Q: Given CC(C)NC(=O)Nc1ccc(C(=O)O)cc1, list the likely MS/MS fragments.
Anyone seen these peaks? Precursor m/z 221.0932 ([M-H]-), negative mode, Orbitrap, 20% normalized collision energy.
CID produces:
92.0505 100 C6H6N-
177.1029 86 C10H13N2O-
221.0927 39 C11H13N2O3-
136.0402 24 C7H6NO2-
